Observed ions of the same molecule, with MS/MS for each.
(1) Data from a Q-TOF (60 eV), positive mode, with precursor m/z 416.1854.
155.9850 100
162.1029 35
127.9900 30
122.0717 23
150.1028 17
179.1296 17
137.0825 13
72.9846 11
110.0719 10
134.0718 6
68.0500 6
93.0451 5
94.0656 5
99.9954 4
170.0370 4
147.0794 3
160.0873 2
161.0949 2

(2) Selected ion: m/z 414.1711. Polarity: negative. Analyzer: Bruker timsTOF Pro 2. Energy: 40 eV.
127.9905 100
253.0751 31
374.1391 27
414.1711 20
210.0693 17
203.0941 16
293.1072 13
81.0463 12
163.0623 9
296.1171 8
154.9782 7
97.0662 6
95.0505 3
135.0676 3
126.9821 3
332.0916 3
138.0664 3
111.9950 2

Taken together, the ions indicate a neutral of 415.1781 from 416.1854 as [M+H]+; 415.1784 from 414.1711 as [M-H]-.
1. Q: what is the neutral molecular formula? C21H26ClN5O2
2. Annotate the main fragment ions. from the [M-H]- precursor, 374.1391 C18H21ClN5O2-, 253.0751 C12H14ClN2O2-, 210.0693 C11H13ClNO-, 203.0941 C10H11N4O-, 127.9905 C5H3ClNO-
3. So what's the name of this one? 5-chloro-6-(cyclohexyloxy)-N-[(4,5-dicyclopropyl-4H-1,2,4-triazol-3-yl)methyl]pyridine-3-carboxamide
4. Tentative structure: O=C(NCc1nnc(C2CC2)n1C1CC1)c1cnc(OC2CCCCC2)c(Cl)c1
